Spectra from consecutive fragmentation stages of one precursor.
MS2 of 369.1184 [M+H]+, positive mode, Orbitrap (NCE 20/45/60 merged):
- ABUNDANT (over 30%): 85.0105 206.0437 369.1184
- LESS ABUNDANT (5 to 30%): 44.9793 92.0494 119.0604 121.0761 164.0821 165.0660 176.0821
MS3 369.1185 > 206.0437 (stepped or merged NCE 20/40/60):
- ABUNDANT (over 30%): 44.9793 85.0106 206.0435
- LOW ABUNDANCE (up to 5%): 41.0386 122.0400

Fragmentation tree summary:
C19H18FN4OS+ -(C8H9N3O)-> C11H9FNS+
1. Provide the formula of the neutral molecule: C19H17FN4OS
2. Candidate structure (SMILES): O=C(NCCc1csc(-c2ccc(F)cc2)n1)c1cc2c(nn1)CCC2
